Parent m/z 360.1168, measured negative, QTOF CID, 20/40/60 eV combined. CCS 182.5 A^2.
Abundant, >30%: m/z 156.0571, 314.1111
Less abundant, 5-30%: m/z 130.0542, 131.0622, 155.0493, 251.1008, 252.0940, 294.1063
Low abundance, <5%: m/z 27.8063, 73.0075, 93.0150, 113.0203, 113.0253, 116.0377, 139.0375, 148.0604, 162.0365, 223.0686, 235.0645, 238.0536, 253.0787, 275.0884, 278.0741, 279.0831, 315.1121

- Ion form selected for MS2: [M+HCOO]-
- Molecular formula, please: C17H15F2N3O
- Predicted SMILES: Cc1c(C(=O)NC(C)c2ccc(F)cc2F)ccc2cncn12
- Substance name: N-[1-(2,4-difluorophenyl)ethyl]-5-methylimidazo[1,5-a]pyridine-6-carboxamide
